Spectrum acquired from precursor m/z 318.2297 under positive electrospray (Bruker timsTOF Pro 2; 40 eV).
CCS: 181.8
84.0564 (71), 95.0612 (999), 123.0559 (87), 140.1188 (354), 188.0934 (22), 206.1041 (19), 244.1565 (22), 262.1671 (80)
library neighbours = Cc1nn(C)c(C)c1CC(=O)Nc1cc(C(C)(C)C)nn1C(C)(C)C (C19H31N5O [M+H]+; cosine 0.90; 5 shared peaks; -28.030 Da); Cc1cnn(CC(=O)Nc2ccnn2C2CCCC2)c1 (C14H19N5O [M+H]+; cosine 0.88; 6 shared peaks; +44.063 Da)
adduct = [M+H]+
candidate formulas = C17H27N5O (+2.7 ppm), C16H31NO5 (+6.9 ppm), C14H31N5OS (-7.9 ppm); 8 CHNOPSFCl formulas within 10 ppm
formula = C17H27N5O
fragments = 262.1671 C13H20N5O+; 140.1188 C7H14N3+; 123.0559 C6H7N2O+; 95.0612 C5H7N2+
smiles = Cn1cc(CC(=O)Nc2cc(C(C)(C)C)nn2C(C)(C)C)cn1
